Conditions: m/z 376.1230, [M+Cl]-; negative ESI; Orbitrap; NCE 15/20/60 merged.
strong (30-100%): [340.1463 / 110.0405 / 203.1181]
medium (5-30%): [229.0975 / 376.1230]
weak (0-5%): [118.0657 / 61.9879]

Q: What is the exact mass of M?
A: 341.1540
Q: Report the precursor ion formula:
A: C19H20ClFN3O2-
Q: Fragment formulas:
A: 340.1463 C19H19FN3O2-; 229.0975 C13H13N2O2-; 203.1181 C12H15N2O-; 118.0657 C8H8N-; 110.0405 C6H5FN-
Q: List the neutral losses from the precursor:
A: ClH (hydrogen chloride) to 340.1463
Q: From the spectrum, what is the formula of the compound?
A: C19H20FN3O2
Q: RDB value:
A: 11
Q: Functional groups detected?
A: amide, urea, benzene ring, aryl fluoride
Q: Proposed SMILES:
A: CCC(=O)N1CCc2ccc(NC(=O)Nc3ccccc3F)cc2C1
